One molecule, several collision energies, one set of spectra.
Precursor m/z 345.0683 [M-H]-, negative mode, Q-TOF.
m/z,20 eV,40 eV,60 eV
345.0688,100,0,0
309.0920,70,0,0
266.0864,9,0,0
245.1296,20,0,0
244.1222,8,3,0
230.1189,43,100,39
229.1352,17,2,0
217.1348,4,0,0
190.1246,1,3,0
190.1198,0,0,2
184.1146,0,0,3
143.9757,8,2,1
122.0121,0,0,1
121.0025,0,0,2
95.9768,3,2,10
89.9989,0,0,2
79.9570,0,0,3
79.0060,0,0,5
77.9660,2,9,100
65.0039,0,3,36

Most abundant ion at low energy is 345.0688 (C14H18ClN2O4S-); at high energy it is 77.9660 (NO2S-).
Question: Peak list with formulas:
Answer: 309.0920 C14H17N2O4S-, 230.1189 C14H16NO2-, 77.9660 NO2S-, 65.0039 C4HO-
Question: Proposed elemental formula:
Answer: C14H19ClN2O4S
Question: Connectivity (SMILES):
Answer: CC(NC(=O)c1cc(S(N)(=O)=O)c(Cl)o1)C1CC2CCC1C2
